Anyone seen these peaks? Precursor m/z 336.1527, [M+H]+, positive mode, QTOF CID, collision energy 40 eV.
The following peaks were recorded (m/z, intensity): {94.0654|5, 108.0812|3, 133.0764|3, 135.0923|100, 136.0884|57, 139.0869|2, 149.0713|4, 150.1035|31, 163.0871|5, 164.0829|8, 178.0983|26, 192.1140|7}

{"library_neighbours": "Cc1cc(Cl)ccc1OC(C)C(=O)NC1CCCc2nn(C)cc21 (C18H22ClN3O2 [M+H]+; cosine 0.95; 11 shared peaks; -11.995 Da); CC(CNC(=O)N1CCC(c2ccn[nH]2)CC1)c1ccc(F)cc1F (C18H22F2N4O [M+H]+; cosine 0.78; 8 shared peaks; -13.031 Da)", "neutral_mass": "335.1445", "candidate_formulas": "C12H22F5N3S (-0.1 ppm), C17H19F2N3O2 (+2.7 ppm), C17H22FN3OS (-4.0 ppm), C22H22ClN (+4.0 ppm), C11H22ClN7O3 (-5.5 ppm); 45 CHNOPSFCl formulas within 10 ppm", "formula": "C17H19F2N3O2", "rdbe": "9", "smiles": "C1Cc2nn(C)cc2C(NC(=O)C(C)Oc2ccc(F)c(F)c2)C1"}
